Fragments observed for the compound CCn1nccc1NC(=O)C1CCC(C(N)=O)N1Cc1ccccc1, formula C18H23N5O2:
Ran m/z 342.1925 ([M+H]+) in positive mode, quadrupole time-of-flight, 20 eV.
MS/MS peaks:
mz:91.0550 int:10 C7H7+
mz:112.0882 int:4 C5H10N3+
mz:202.1358 int:5 C12H16N3+
mz:203.1186 int:86 C12H15N2O+
mz:297.1713 int:100 C17H21N4O+
mz:342.1935 int:82 C18H24N5O2+
Ion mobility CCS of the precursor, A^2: 178.3
